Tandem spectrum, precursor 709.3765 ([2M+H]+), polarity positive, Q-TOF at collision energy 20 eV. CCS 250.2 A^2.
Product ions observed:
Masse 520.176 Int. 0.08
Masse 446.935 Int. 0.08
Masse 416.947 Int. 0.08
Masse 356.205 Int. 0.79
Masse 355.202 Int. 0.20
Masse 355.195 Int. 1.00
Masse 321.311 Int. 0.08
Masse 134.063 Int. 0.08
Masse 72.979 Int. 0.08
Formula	C20H23FN4O
Precursor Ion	C40H47F2N8O2+
